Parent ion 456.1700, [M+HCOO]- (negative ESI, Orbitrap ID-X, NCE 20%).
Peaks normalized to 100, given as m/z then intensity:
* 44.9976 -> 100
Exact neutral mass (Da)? 411.1714
Formulas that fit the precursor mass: C15H28Cl2FN7O (+0.4 ppm), C23H26ClN3O2 (+1.1 ppm), C11H29ClF2N7O3P (-2.0 ppm), C16H23ClFN9O (+4.8 ppm), C11H28F3N7O2S2 (+4.9 ppm); 56 CHNOPSFCl formulas within 5 ppm
Composition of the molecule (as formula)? C23H26ClN3O2
Proposed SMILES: CC(C)(C)N1CC(c2nc3ccccc3n2CCOc2ccccc2Cl)CC1=O
